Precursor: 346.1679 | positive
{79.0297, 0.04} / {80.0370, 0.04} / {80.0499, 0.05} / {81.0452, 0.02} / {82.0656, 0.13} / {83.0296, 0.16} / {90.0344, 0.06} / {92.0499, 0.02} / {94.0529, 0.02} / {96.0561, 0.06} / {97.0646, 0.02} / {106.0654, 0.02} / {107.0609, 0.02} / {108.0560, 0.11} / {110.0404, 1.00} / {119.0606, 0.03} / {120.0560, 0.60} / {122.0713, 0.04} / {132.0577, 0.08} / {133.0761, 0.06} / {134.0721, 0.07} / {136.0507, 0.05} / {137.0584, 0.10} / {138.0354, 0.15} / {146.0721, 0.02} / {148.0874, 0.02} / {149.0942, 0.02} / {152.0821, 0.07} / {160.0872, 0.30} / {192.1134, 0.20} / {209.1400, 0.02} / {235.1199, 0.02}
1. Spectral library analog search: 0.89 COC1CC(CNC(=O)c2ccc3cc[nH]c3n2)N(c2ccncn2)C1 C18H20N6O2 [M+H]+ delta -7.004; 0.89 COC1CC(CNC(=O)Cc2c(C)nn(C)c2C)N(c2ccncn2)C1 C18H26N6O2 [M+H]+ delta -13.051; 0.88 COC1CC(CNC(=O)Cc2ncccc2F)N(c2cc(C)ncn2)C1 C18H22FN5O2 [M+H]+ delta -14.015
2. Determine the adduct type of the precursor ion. [M+H]+
3. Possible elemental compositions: C18H24N3O2P (0.0 ppm), C17H20FN5O2 (+1.5 ppm), C9H27N7O3S2 (-3.1 ppm); 49 CHNOPSFCl formulas within 10 ppm
4. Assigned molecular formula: C17H20FN5O2
5. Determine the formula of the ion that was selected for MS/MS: C17H21FN5O2+
6. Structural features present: amide, methoxy, pyridine, pyrrolidine, pyrimidine, aryl fluoride
7. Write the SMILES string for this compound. COC1CC(CNC(=O)Cc2ncccc2F)N(c2ccncn2)C1
8. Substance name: 2-(3-fluoropyridin-2-yl)-N-{[(2R,4R)-4-methoxy-1-(pyrimidin-4-yl)pyrrolidin-2-yl]methyl}acetamide
9. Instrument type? Bruker timsTOF Pro 2
10. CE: 60 eV
11. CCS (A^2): 180.5
